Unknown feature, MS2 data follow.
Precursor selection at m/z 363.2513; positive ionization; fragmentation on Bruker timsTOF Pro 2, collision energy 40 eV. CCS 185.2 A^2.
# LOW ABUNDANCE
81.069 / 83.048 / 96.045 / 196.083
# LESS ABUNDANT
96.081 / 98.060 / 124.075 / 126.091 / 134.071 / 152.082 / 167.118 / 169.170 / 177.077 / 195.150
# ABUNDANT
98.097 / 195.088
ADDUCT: [M+H]+
FORMULA: C18H30N6O2
SMILES: O=C(NCc1nnc(C2CCCO2)[nH]1)N1CCCC(N2CCCC2)CC1
